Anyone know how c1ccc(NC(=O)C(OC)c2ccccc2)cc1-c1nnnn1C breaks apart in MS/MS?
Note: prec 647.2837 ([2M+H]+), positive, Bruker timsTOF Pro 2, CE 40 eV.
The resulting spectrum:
121.066 <2> <C8H9O+>,
157.040 <2>,
186.066 <5>,
233.072 <4>,
235.087 <38>,
249.103 <100>,
281.129 <6>,
292.120 <96> <C16H14N5O+>,
324.146 <86> <C17H18N5O2+>
CCS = 244.6
